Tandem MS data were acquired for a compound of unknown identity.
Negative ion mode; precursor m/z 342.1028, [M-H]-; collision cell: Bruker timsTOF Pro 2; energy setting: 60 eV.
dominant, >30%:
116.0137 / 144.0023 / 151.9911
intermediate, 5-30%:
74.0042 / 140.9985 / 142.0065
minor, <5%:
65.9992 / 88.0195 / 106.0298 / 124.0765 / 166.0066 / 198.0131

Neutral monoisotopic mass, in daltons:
343.1099
Formula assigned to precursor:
C15H18ClFN3O3-
Interpreted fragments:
198.0131 C9H6ClFNO-, 151.9911 C7H3ClNO-, 144.0023 C6H4ClFN-, 116.0137 C7H2NO-, 106.0298 C6H4NO-
Lost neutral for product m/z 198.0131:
C6H12N2O2
Suggest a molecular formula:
C15H19ClFN3O3
What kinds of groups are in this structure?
amide; alcohol; tertiary amine; benzene ring; piperidine; aryl fluoride; aryl chloride
Structure, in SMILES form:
CC(C(=O)Nc1cc(Cl)ccc1F)N1CCCC(O)(C(N)=O)C1
